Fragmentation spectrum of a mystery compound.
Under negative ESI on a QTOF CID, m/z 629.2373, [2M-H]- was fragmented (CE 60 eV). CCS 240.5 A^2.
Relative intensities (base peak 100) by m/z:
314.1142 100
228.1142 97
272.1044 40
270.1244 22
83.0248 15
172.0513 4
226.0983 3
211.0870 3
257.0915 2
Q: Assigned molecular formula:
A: C16H17N3O4
Q: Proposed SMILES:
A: OC(=O)C1CCN(C(=O)c2cccc(-c3noc(C)n3)c2)CC1
